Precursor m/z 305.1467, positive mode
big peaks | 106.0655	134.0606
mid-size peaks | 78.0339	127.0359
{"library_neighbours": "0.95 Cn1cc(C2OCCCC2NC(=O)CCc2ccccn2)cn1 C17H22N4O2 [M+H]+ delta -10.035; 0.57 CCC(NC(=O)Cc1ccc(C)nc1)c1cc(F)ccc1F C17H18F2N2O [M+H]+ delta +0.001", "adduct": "[M+H]+", "candidate_formulas": "C14H19F3N2O2 (-1.4 ppm), C17H18F2N2O (+2.3 ppm), C10H21N6O3P (-6.1 ppm); 29 CHNOPSFCl formulas within 10 ppm", "formula": "C17H18F2N2O", "smiles": "c1c(C(C)CNC(=O)CCc2ccccn2)ccc(F)c1F", "instrument": "Bruker timsTOF Pro 2", "collision_energy": "40 eV", "ccs": "163.6"}
